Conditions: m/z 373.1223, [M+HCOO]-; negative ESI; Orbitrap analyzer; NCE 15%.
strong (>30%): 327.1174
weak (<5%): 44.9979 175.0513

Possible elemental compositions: C18H20N2O2S (-1.4 ppm), C13H23F2O5P (-3.1 ppm), C15H21FN2O3S (-4.9 ppm); 28 CHNOPSFCl formulas within 5 ppm. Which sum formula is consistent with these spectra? C18H20N2O2S. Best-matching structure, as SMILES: CC(=O)Nc1cccc(NC(=O)C2(c3cccs3)CCCC2)c1.
